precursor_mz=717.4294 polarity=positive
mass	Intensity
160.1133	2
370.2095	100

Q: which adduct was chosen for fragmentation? [2M+Na]+
Molecule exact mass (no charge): 347.2209
What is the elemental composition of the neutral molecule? C19H29N3O3
Peak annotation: 370.2095 C19H29N3NaO3+
In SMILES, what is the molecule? COCC(=O)NC(C(=O)NCc1ccccc1N1CCCC1)C(C)C
Instrument: Bruker timsTOF Pro 2
CE: stepped 20/40/60 eV
CCS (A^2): 273.7
